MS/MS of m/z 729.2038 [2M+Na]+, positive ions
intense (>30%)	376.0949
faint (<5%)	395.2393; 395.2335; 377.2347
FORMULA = C20H16FNO4
INSTRUMENT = Bruker timsTOF Pro 2
COLLISION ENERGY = 20 eV
CCS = 270.7
